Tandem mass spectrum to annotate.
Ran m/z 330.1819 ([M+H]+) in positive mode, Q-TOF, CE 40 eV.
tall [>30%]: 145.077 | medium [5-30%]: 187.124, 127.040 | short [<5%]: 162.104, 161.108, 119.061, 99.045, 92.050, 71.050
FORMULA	C18H23N3O3
SMILES	COC(=O)C1CC1C(=O)NC(C)c1nc2ccccc2n1C(C)C
